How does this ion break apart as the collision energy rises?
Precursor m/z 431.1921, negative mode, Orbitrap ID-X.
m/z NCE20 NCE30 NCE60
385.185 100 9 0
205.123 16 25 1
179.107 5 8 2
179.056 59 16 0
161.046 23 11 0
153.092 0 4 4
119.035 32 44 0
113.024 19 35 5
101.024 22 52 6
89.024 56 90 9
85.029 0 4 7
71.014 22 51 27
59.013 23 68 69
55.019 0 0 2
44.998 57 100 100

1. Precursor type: [M+HCOO]-
2. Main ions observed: 205.123 C13H17O2-, 179.056 C6H11O6-, 161.046 C6H9O5-, 119.035 C4H7O4-, 113.024 C5H5O3-, 101.024 C4H5O3-, 89.024 C3H5O3-, 71.014 C3H3O2-
3. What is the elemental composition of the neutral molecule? C19H30O8
4. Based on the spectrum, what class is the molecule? Fatty acyl glycosides
5. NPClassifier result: Terpenoids > Apocarotenoids > Megastigmanes
6. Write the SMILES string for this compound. CC1=CC(=O)CC(C)(C)C1C=CC(CO)OC1OC(CO)C(O)C(O)C1O
